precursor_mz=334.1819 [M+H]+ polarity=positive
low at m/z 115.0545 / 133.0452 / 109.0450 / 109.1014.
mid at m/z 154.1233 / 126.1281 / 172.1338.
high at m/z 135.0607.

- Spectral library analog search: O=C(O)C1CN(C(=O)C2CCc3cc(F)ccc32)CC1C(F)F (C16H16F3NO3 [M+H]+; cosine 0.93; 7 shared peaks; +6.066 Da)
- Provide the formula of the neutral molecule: C19H24FNO3
- For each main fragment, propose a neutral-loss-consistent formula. 172.1338 C9H18NO2+; 154.1233 C9H16NO+; 135.0607 C9H8F+; 126.1281 C8H16N+; 115.0545 C9H7+
- rdbe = 8
- In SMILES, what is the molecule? CC(C)(C(=O)O)C1CCCN(C(=O)C2CCc3cc(F)ccc32)C1
- Instrument: Bruker timsTOF Pro 2
- Which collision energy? 40 eV
- Collision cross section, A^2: 178.2
